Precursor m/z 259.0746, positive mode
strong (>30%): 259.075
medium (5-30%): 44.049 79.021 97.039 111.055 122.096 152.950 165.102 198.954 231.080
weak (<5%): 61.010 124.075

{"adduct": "[M+H-H2O]+", "formula": "C10H16N2O5S", "fragments": "231.080 C9H15N2O3S+, 165.102 C9H13N2O+, 97.039 C4H5N2O+, 79.021 C2H7OS+, 44.049 C2H6N+", "class": "Organoheterocyclic compounds / Biotin and derivatives", "smiles": "O=C(O)CCCCC1C2NC(=O)NC2CS1(=O)=O", "name": "Biotin sulfone", "instrument": "Orbitrap ID-X", "collision_energy": "stepped or merged NCE 20/45/60"}
